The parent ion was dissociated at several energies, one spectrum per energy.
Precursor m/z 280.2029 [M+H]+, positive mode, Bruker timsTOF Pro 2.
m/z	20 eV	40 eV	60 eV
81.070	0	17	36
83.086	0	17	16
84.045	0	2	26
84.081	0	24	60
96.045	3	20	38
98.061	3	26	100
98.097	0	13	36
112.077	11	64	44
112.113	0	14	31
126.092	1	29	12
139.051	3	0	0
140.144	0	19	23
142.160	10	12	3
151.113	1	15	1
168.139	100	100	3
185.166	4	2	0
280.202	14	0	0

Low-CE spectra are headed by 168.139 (C10H18NO+); high-CE spectra are headed by 98.061 (C5H8NO+).
formula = C15H25N3O2
smiles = Cc1ocnc1CNC(=O)N1CCCCC1CC(C)C
name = N-[(5-methyl-1,3-oxazol-4-yl)methyl]-2-(2-methylpropyl)piperidine-1-carboxamide
